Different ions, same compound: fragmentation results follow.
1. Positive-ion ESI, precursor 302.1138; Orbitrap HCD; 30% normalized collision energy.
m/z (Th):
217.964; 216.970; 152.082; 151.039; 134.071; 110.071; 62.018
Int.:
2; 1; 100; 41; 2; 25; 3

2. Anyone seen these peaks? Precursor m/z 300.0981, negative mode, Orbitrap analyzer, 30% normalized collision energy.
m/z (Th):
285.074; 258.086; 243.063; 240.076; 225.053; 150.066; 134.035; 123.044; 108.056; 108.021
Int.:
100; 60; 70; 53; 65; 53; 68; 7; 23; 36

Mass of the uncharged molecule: 301.1065 from 302.1138 as [M+H]+, 301.1054 from 300.0981 as [M-H]-.
Deduce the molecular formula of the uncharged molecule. C15H15N3O4
Fragment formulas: from the [M-H]- precursor, 285.074 C14H11N3O4-, 258.086 C13H12N3O3-, 243.063 C12H9N3O3-, 240.076 C13H10N3O2-, 225.053 C12H7N3O2-
Best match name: 2-{[3-(acetylamino)-2-pyridinyl]oxy}-5-methoxybenzamide
Enter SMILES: c1(Oc2ccc(OC)cc2C(N)=O)ncccc1NC(C)=O
